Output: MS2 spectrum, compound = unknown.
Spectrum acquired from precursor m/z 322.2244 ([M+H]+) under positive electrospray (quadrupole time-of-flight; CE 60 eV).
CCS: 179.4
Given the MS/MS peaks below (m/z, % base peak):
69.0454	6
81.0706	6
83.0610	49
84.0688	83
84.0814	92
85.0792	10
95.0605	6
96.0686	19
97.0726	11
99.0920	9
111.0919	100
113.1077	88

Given [M+H]+, one obtains M = 322.2244 - 1.0073 = 321.2171 Da.
Of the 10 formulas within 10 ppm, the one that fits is C16H27N5O2 (+2.0 ppm, RDBE 6).
Key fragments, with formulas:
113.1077 C6H13N2+, loss of C10H15N3O2
111.0919 C6H11N2+, loss of C10H17N3O2
99.0920 C5H11N2+, loss of C11H17N3O2
96.0686 C5H8N2+, loss of C11H20N3O2
95.0605 C5H7N2+, loss of C11H21N3O2
84.0814 C5H10N+, loss of C11H18N4O2
84.0688 C4H8N2+, loss of C12H20N3O2
83.0610 C4H7N2+, loss of C12H21N3O2
69.0454 C3H5N2+, loss of C13H23N3O2
Here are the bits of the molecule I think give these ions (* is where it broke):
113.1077 *C1CN(*)CCN1CC
111.0919 *C1CN(*)CCN1CC
96.0686 *CC(*)c1ncc[nH]1
95.0605 *CC(*)c1ncc[nH]1
Identified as 4-ethyl-3-(1H-imidazol-2-yl)-N-[(oxan-2-yl)methyl]piperazine-1-carboxamide (C16H27N5O2); SMILES: CCN1CCN(C(=O)NCC2CCCCO2)CC1c1ncc[nH]1
